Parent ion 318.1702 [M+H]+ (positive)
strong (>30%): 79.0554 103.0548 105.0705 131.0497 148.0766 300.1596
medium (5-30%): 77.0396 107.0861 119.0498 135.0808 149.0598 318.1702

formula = C18H23NO4
precursor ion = C18H24NO4+
groups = carboxylic acid; amide; benzene ring
smiles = O=C(O)c1ccc(CCNC(=O)C2CC2C2CCOCC2)cc1
name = rac-4-(2-{[(1R,2S)-2-(oxan-4-yl)cyclopropyl]formamido}ethyl)benzoic acid
instrument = Bruker timsTOF Pro 2
collision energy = stepped 20/40/60 eV
ccs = 170.1
